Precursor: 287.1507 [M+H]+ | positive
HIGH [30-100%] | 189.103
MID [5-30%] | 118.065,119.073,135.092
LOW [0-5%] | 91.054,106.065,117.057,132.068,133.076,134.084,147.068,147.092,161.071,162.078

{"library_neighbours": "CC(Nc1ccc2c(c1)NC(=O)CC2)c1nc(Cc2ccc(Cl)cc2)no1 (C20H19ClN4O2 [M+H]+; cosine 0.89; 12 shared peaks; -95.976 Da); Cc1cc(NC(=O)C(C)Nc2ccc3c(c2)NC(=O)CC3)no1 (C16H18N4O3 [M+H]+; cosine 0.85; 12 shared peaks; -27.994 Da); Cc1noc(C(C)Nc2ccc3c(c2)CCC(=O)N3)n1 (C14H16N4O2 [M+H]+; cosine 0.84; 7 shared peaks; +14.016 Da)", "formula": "C15H18N4O2", "fragments": "189.103 C11H13N2O+; 119.073 C8H9N+; 118.065 C8H8N+", "diagnostic_ions": "91.054 = benzyl/tropylium", "smiles": "CCc1noc(C(C)Nc2ccc3c(c2)NC(=O)CC3)n1", "instrument": "Bruker timsTOF Pro 2", "collision_energy": "20/40/60 eV combined", "ccs": "175.7"}
